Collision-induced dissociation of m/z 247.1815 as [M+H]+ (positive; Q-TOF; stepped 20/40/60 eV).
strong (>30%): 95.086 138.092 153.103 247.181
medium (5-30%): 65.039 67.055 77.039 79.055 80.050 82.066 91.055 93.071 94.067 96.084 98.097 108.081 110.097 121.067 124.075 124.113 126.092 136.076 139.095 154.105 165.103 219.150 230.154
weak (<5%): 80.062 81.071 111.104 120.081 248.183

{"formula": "C15H22N2O", "smiles": "CC(NCc1noc2c1CCCC2)C1CC12CC2"}
